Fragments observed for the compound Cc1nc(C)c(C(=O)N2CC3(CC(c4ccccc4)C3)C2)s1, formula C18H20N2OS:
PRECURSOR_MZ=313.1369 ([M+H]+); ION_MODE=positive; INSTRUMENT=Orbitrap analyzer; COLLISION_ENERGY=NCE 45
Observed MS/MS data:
m/z (Th) = 70.9949 73.0105 112.0214 114.0371 140.0163 169.0430 209.0744 313.1370
Height = 14 9 14 24 100 79 57 28
annotation = - - [C5H6NS+] [C5H8NS+] [C6H6NOS+] [C7H9N2OS+] [C10H13N2OS+] [C18H21N2OS+]
